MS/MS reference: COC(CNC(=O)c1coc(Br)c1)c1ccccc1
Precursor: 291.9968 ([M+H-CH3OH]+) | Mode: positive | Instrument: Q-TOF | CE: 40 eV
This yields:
116.9339	18
144.9289	26
172.9237	100
Ion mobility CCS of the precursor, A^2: 166.7
